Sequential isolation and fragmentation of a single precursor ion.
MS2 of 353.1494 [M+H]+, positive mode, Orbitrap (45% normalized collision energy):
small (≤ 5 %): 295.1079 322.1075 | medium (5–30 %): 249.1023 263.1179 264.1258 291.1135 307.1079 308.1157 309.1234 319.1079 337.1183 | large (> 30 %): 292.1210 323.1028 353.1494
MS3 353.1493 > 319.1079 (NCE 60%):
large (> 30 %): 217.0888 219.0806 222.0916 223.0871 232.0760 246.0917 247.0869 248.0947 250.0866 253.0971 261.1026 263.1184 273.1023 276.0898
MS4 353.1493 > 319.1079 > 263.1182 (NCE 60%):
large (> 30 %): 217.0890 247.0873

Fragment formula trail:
C20H21N2O4+ -(CH6O)-> C19H15N2O3+ -(C2O2)-> C17H15N2O+
{"formula": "C20H20N2O4", "smiles": "COc1cc(-c2cc(-c3cccc(O)c3)cnc2N)cc(OC)c1OC"}
